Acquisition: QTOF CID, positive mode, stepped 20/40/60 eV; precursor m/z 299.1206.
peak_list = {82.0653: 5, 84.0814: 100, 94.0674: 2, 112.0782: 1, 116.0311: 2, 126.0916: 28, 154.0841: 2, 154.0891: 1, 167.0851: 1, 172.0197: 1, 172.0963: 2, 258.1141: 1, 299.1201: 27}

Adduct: [M+H]+
Formula: C14H16F2N2O3
Smiles: CC(=O)N1CCC(C)(C(=O)Nc2cc(F)cc(F)c2O)C1
